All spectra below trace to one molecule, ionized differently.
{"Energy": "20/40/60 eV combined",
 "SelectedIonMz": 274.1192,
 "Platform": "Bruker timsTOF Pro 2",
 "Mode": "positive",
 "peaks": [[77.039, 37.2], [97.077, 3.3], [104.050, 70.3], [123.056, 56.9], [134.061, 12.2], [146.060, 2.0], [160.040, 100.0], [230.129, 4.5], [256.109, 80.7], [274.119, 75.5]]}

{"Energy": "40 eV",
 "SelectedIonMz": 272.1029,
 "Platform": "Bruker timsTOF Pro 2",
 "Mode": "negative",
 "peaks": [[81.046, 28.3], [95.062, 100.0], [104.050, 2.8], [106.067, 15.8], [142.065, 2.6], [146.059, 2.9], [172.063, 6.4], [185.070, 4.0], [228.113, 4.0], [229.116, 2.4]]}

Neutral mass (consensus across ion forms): 273.1119 from 274.1192 as [M+H]+; 273.1102 from 272.1029 as [M-H]-
What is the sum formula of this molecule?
C14H15N3O3
Give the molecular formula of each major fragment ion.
from the [M-H]- precursor, 228.113 C13H14N3O-; 106.067 C7H8N-; 95.062 C5H7N2-; 81.046 C4H5N2-
Common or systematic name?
2-(1,3-dimethyl-1H-pyrazole-5-amido)-5-methylbenzoic acid
Resolved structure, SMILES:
Cc1ccc(NC(=O)c2cc(C)nn2C)c(C(=O)O)c1
